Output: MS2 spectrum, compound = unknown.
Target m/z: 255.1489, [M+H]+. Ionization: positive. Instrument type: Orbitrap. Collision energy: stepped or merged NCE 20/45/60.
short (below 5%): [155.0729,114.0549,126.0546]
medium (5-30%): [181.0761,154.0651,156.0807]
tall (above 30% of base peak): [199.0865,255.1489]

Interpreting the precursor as [M+H]+ gives M = 255.1489 - 1.0073, i.e. 254.1416 Da.
Accurate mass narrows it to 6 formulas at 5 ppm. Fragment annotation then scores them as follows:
C6H16F2N8O +0.4 ppm, 84%
C16H18N2O -1.1 ppm, 97%
C8H20ClFN6 -2.3 ppm, 69%
C11H18F4N2 +4.0 ppm, 0%
C9H15FN8 +4.9 ppm, 28%
Taking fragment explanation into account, C16H18N2O ranks highest (-1.1 ppm; RDBE 9).
Peak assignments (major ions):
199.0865 C12H11N2O+, loss of butene (C4H8)
181.0761 C12H9N2+, loss of C4H10O
156.0807 C11H10N+, loss of C5H9NO
155.0729 C11H9N+, loss of C5H10NO
154.0651 C11H8N+, loss of C5H11NO
Substructures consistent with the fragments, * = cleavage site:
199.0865 *NC(=O)c1cccc(-c2ccncc2)c1
156.0807 *c1cccc(-c2ccncc2)c1
155.0729 *c1cccc(-c2ccncc2)c1
154.0651 *c1cccc(-c2ccncc2)c1
Final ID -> CC(C)(C)NC(=O)c1cccc(-c2ccncc2)c1 | C16H18N2O
